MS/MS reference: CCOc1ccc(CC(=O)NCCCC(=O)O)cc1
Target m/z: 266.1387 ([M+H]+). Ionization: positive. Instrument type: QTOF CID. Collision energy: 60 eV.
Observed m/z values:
S (>30%): [107.0499 [C7H7O+]]
M (5-30%): [77.0390 [C6H5+], 79.0551 [C6H7+], 86.0604 [C4H8NO+]]
